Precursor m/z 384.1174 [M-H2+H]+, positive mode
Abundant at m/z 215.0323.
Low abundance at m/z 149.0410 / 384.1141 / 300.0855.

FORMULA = C17H18F3N3O4
PRECURSOR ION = C17H17F3N3O4+
FRAGMENTS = 215.0323 C10H6F3O2+
SMILES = Cc1noc(C2COCCN2C(=O)CCc2ccccc2OC(F)(F)F)n1
INSTRUMENT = Bruker timsTOF Pro 2
COLLISION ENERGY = 20 eV
CCS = 185.2
